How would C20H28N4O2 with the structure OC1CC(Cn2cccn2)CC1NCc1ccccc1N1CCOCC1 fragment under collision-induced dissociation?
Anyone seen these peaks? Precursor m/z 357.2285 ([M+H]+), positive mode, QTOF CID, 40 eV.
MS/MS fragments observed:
118.066 69 C8H8N+
120.081 38 C8H10N+
131.073 32 C9H9N+
132.081 28 C9H10N+
133.089 29 C9H11N+
134.097 25 C9H12N+
146.097 220 C10H12N+
148.113 193 C10H14N+
176.108 999 C11H14NO+
Ion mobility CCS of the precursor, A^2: 179.8
